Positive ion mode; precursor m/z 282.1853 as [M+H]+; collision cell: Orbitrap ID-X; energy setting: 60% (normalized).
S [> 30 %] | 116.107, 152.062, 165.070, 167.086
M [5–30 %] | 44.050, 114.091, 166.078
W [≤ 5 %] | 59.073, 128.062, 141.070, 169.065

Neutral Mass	281.1780
Formula	C19H23NO
Class	Benzenoids > Benzene and substituted derivatives > Diphenylmethanes
Groups	tertiary amine, benzene ring, piperidine
Name	diphenylpyraline
Smiles	CN1CCC(OC(c2ccccc2)c2ccccc2)CC1
